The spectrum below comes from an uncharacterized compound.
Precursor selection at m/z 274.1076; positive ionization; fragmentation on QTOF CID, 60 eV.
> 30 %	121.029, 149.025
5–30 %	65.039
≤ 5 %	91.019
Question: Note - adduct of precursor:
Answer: [M+H-CH3OH]+
Question: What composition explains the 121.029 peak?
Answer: C7H5O2+
Question: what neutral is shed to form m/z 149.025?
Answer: C7H11NO
Question: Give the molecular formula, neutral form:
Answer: C16H19NO5
Question: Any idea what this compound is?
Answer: methyl 1-(1,3-dioxaindane-5-amido)cyclohexane-1-carboxylate
Question: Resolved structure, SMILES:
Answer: O=C(NC1(C(=O)OC)CCCCC1)c1ccc2c(c1)OCO2
